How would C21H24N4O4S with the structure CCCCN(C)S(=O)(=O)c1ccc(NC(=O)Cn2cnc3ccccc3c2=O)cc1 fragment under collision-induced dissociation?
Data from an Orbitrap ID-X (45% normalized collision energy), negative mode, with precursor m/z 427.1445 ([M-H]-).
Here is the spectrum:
strong (>30%): 145.0399 159.0555
medium (5-30%): 123.0318 155.0038 185.0346 241.1005 [C11H17N2O2S-] 277.0846 427.1436 [C21H23N4O4S-]
